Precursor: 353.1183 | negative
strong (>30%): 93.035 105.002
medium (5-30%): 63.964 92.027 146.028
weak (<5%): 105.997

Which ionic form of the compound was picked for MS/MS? [M-H]-
What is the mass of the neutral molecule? 354.1249
Which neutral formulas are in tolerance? C16H20ClFN4O2 (-0.9 ppm), C16H22N2O5S (+1.8 ppm), C12H21F2N4O4P (-3.6 ppm); 91 CHNOPSFCl formulas within 10 ppm
Candidate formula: C16H22N2O5S
Give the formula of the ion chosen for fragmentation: C16H21N2O5S-
Label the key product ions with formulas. 105.002 C3H5O2S-; 93.035 C6H5O-; 63.964 O2S-
2D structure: O=C(O)c1cccc(OCCN2CCN(S(=O)(=O)C3CC3)CC2)c1
Instrument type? Bruker timsTOF Pro 2
Collision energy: 60 eV
CCS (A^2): 175.7
